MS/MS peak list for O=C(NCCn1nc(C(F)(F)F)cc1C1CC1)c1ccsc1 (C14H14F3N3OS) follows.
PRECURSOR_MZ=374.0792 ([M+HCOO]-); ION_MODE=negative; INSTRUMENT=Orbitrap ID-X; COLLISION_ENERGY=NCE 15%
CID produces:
44.9977 [0.58] 175.0480 [0.16] 328.0727 [1.00]
